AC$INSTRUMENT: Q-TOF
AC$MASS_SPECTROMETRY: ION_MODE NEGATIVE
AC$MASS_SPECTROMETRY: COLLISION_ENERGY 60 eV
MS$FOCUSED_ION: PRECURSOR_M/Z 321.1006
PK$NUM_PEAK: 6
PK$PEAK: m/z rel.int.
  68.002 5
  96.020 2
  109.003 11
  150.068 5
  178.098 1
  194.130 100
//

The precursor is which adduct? [M-H]-
Formulas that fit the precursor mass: C13H23Cl2F3O (+0.2 ppm), C12H17F3N4OS (+1.1 ppm), C12H23ClN4S2 (+8.1 ppm), C9H21F3N4OS2 (-9.3 ppm); 60 CHNOPSFCl formulas within 10 ppm
Chemical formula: C12H17F3N4OS
Elemental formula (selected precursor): C12H16F3N4OS-
Precursor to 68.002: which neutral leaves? C10H16F3N2S
Enter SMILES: s1c(NC(=O)N2CCC(C(C)C)CC2)nnc1C(F)(F)F
